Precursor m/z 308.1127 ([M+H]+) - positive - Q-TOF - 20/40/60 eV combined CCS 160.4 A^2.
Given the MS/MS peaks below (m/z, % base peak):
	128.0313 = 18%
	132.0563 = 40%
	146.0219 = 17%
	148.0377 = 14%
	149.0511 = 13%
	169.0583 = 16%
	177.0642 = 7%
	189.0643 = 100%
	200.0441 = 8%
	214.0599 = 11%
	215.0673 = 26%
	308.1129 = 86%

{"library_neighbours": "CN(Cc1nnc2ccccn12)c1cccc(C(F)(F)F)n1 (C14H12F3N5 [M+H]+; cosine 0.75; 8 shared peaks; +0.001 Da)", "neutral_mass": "307.1045", "candidate_formulas": "C10H18ClN5O4 (+2.3 ppm), C14H12F3N5 (+3.1 ppm), C9H21ClF2N3O2P (+8.6 ppm); 38 CHNOPSFCl formulas within 10 ppm", "formula": "C14H12F3N5", "fragments": "189.0643 C8H8F3N2+, 169.0583 C8H7F2N2+, 146.0219 C6H3F3N+, 132.0563 C7H6N3+, 128.0313 C6H4F2N+", "rdbe": "10", "smiles": "CN(Cc1nnc2ccccn12)c1ncccc1C(F)(F)F"}
